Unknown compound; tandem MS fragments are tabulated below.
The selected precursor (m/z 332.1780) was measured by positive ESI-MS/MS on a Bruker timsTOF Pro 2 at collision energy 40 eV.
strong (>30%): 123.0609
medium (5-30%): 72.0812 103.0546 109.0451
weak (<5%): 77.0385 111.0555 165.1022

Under [M+H]+, neutral M equals 332.1780 - 1.0073 = 331.1707 Da.
Formula: C18H22FN3O2, +3.4 ppm, RDBE 9 (one of 36 candidates at 10 ppm).
How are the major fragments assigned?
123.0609 C8H8F+, loss of C10H15N3O2
111.0555 C5H7N2O+, loss of C13H16FNO
109.0451 C7H6F+, loss of C11H17N3O2; fluorobenzyl
103.0546 C8H7+, loss of C10H16FN3O2
77.0385 C6H5+, loss of C12H18FN3O2; phenyl
72.0812 C4H10N+, loss of C14H13FN2O2
Putative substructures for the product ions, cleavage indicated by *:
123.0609 *CCc1ccccc1F
111.0555 *c1nc(C2CC2)no1
109.0451 *Cc1ccccc1F
103.0546 *CCc1ccccc1*
Solution: N-[1-(3-cyclopropyl-1,2,4-oxadiazol-5-yl)-2-methylpropyl]-3-(2-fluorophenyl)propanamide (C18H22FN3O2), SMILES CC(C)C(NC(=O)CCc1ccccc1F)c1nc(C2CC2)no1.
